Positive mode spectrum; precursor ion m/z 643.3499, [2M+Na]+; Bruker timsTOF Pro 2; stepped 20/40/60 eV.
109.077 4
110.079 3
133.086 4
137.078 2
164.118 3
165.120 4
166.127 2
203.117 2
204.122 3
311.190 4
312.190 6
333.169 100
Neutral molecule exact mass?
310.1794
Assigned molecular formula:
C18H22N4O
Functional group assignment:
amide, tertiary amine, benzene ring, imidazole
Which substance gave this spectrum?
1-(2,3-dihydro-1H-indol-1-yl)-2-{1-methyl-1H,4H,5H,6H,7H-imidazo[4,5-c]pyridin-5-yl}propan-1-one
What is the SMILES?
CC(C(=O)N1CCc2ccccc21)N1CCc2c(ncn2C)C1
